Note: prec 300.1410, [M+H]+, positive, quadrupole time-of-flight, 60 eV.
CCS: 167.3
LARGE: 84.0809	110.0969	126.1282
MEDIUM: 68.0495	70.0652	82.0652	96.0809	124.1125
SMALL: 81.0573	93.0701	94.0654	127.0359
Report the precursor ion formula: C15H20F2NO3+. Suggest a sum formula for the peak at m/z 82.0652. C5H8N+. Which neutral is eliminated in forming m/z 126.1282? C7H4F2O3. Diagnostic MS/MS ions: 84.0809 = tetrahydropyridinium (piperidine type). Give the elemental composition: C15H19F2NO3. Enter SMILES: CCC(C(=O)O)N1CCC(Oc2ccc(F)cc2F)CC1.
